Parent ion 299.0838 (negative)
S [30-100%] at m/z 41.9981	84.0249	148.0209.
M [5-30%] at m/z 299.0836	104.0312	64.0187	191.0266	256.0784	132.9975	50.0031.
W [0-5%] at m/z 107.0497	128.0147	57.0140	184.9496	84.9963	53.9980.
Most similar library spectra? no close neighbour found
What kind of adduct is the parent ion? [M-H]-
Calculate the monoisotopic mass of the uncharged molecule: 300.0922
What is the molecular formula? C13H14F2N2O4
Fragment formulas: 256.0784 C12H12F2NO3-, 132.9975 C4HF2NO2-, 107.0497 C7H7O-, 104.0312 C4H4F2N-, 84.0249 C4H3FN-, 50.0031 C3N-, 41.9981 CNO-
What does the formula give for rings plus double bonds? 7
Annotation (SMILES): C1N(C(=O)OCc2ccccc2)CC1(O)C(F)(F)C(N)=O
Which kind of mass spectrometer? Orbitrap ID-X
CE: NCE 15/20/60 merged
